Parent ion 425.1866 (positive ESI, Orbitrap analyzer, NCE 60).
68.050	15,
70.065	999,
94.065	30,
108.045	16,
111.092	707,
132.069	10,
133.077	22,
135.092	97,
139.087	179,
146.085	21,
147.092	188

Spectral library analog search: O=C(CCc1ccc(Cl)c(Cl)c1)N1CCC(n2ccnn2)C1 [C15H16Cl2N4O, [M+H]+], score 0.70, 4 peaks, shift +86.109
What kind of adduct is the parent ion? [M+H]+
Formula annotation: C19H28N4O5S
Ion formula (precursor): C19H29N4O5S+
Annotate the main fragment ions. 147.092 C9H11N2+, 111.092 C6H11N2+, 70.065 C4H8N+
Inferred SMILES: CN1c2ccccc2N(CCNC(=O)C2CCCN2C(=O)OC(C)(C)C)S1(=O)=O
